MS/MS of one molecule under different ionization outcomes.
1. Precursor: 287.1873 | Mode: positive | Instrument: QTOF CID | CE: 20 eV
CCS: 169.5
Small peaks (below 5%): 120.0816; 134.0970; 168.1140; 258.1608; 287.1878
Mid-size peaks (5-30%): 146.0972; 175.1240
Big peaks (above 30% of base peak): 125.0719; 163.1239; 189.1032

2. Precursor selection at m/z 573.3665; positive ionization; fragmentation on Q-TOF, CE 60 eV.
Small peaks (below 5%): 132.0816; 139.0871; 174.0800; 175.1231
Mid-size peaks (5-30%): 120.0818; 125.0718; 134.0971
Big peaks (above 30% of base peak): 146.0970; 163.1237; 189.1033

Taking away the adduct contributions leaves 286.1800 from 287.1873 as [M+H]+, 286.1796 from 573.3665 as [2M+H]+.
Provide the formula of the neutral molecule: C16H22N4O. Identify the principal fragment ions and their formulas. from the [M+H]+ precursor, 189.1032 C11H13N2O+; 175.1240 C11H15N2+; 163.1239 C10H15N2+; 146.0972 C10H12N+; 125.0719 C6H9N2O+. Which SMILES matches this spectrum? CN1CCN(C(=O)NC2C3CNCC32)Cc2ccccc21. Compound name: N-[(1R,5S,6R)-3-azabicyclo[3.1.0]hexan-6-yl]-1-methyl-2,3,4,5-tetrahydro-1H-1,4-benzodiazepine-4-carboxamide.
